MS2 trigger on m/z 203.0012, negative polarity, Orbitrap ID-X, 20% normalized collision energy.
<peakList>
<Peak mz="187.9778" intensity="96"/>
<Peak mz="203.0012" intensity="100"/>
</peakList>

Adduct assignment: [M-H]-
What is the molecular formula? C7H8O5S
Class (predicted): Phenols / Methoxyphenols
SMILES: COc1cc(S(=O)(=O)O)ccc1O
What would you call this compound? 4-hydroxy-3-methoxybenzenesulfonic acid
